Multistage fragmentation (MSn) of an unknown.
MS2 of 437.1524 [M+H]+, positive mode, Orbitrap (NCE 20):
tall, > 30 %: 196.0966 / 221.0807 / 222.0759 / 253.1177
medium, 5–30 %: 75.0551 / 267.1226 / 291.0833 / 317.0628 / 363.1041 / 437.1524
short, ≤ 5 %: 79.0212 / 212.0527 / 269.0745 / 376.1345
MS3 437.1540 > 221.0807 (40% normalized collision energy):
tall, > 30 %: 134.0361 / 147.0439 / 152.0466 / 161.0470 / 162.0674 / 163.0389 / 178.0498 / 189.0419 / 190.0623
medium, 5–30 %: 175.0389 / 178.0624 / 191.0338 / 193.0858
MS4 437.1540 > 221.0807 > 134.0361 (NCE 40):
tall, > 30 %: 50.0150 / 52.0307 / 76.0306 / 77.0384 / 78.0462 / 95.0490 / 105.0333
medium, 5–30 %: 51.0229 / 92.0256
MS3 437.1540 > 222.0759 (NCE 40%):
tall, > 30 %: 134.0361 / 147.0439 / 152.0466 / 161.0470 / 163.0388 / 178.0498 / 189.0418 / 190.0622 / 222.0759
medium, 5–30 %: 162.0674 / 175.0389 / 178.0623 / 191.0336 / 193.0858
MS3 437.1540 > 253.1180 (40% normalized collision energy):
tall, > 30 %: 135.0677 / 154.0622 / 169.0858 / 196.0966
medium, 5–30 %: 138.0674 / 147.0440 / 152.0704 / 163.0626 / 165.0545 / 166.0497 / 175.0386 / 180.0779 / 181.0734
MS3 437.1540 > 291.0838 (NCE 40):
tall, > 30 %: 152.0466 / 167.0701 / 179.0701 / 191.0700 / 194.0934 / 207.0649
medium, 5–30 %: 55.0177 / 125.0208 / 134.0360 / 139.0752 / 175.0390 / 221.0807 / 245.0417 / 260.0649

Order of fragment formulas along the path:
C18H24F3N2O7+ -(C6H11F3N2O3)-> C12H13O4+ -(C4H7O2)-> C8H6O2+
C18H24F3N2O7+ -(C7H12F3NO3)-> C11H12NO4+
C18H24F3N2O7+ -(C6H7F3O3)-> C12H17N2O4+
C18H24F3N2O7+ -(C5H10N2O3)-> C13H14F3O4+
{"formula": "C18H23F3N2O7", "smiles": "CCOC(=O)C1C(c2cc(OC)c(OC)c(OC)c2)NC(=O)N(C)C1(O)C(F)(F)F", "name": "ethyl 6-hydroxy-1-methyl-2-oxo-6-(trifluoromethyl)-4-(3,4,5-trimethoxyphenyl)hexahydro-5-pyrimidinecarboxylate"}
